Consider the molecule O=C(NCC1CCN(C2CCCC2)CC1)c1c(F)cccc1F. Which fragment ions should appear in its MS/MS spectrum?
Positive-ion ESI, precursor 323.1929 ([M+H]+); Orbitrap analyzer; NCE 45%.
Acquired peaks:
98.0962,1.00
166.1589,0.27
323.1925,0.25
141.0145,0.15
255.1301,0.15
69.0697,0.07
238.1036,0.06
170.0411,0.03
96.0806,0.03
